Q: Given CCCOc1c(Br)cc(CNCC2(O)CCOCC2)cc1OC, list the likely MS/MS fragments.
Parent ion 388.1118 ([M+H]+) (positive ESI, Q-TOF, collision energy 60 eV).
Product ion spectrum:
over 30%	214.970 [C8H8BrO2+]	199.946 [C7H5BrO2+]	171.952 [C6H5BrO+]
5 to 30%	168.966 [C7H6Br+]	135.044	121.029	78.046 [C6H6+]
up to 5%	108.059 [C7H8O+]	80.061 [C6H8+]
Collision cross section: 191.6
